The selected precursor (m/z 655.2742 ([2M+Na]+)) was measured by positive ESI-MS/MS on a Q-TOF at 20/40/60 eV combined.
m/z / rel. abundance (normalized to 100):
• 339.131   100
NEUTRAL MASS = 316.1423
FORMULA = C17H20N2O4
PRECURSOR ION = C34H40N4NaO8+
FRAGMENTS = 339.131 C17H20N2NaO4+
